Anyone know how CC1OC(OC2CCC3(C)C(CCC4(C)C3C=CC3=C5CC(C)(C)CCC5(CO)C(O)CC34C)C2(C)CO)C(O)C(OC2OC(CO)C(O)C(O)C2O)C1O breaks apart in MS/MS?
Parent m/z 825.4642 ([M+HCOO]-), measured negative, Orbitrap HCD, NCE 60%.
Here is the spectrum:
No.	mass/charge	I(rel)
1	57.034	4
2	59.013	100
3	71.013	61
4	73.029	19
5	81.034	5
6	83.013	10
7	85.029	57
8	87.008	5
9	89.024	16
10	95.013	5
11	97.029	8
12	99.008	7
13	99.045	8
14	101.024	45
15	109.029	10
16	113.024	14
17	127.039	10
18	145.050	8
19	391.300	5
20	439.321	4
